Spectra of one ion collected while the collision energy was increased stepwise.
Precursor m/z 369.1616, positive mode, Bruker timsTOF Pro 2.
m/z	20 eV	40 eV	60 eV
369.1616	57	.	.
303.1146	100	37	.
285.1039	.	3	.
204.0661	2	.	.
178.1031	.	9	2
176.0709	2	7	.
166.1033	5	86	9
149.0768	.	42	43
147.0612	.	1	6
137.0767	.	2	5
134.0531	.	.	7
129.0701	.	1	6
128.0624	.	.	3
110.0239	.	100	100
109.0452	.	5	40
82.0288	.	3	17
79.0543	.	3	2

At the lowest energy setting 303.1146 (C16H16FN2O3+) is the base peak; at the highest, 110.0239 (C5H4NO2+) is.
Q: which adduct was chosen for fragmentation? [M+H]+
Product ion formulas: 303.1146 C16H16FN2O3+, 166.1033 C10H13FN+, 149.0768 C10H10F+, 110.0239 C5H4NO2+, 109.0452 C7H6F+, 82.0288 C4H4NO+
Molecular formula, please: C21H21FN2O3
Structural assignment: CC1c2ccc(F)cc2CCN1C(=O)CN1C(=O)C2C3C=CC(C3)C2C1=O
